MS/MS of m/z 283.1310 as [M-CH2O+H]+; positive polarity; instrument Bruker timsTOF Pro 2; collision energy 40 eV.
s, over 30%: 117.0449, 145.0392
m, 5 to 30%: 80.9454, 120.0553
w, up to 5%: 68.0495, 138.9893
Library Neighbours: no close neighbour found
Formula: C15H16N6O2
Name: 5-[(2S,4R)-4-methoxy-1-{pyrrolo[1,2-c]pyrimidine-3-carbonyl}pyrrolidin-2-yl]-1H-1,2,4-triazole
Smiles: COC1CC(c2ncn[nH]2)N(C(=O)c2cc3cccn3cn2)C1
